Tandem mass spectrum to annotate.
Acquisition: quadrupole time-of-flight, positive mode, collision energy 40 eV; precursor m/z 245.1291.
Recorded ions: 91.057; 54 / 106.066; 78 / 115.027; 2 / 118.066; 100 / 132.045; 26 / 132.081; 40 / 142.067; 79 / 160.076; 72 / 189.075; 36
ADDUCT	[M+H-CH3OH]+
FRAGMENTS	142.067 C10H8N+, 118.066 C8H8N+, 106.066 C7H8N+
FORMULA	C15H20N2O3
RDBE	7
GROUPS	amide, lactam, methoxy, benzene ring
SMILES	CCN1CC(C(=O)Nc2ccccc2COC)CC1=O
NAME	1-ethyl-N-[2-(methoxymethyl)phenyl]-5-oxopyrrolidine-3-carboxamide
